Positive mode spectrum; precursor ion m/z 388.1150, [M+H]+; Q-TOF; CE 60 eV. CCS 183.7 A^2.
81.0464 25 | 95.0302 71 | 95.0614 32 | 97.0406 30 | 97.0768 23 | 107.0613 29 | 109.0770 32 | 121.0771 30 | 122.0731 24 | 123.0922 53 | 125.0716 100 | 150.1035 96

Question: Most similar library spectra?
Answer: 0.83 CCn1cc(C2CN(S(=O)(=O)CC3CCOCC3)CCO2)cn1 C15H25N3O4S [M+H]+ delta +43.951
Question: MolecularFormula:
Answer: C16H19F2N3O4S
Question: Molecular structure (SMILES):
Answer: CCn1cc(C2CN(S(=O)(=O)c3ccccc3OC(F)F)CCO2)cn1
Question: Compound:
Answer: 4-[2-(difluoromethoxy)benzenesulfonyl]-2-(1-ethyl-1H-pyrazol-4-yl)morpholine
